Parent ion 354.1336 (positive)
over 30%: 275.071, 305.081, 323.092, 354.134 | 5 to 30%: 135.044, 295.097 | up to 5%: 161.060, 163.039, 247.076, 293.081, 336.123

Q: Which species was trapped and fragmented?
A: [M+H]+
Q: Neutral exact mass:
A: 353.1263
Q: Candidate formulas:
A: C20H19NO5 (0.0 ppm), C15H20ClN5O3 (+2.4 ppm), C12H24Cl2F3N3O (+4.2 ppm); 38 CHNOPSFCl formulas within 5 ppm
Q: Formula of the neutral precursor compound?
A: C20H19NO5
Q: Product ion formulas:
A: 323.092 C19H15O5+, 305.081 C19H13O4+, 295.097 C18H15O4+, 275.071 C18H11O3+, 135.044 C8H7O2+
Q: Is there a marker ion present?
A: 135.044 = methylenedioxybenzyl or methoxybenzoyl
Q: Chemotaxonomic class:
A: Benzophenanthridine alkaloids / Hexahydrobenzophenanthridine alkaloids
Q: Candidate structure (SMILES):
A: CN1Cc2c(ccc3c2OCO3)C2C(O)Cc3cc4c(cc3C21)OCO4
Q: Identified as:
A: Chelidonine
Q: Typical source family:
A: Papaveraceae
Q: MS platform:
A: Orbitrap ID-X
Q: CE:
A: NCE 20
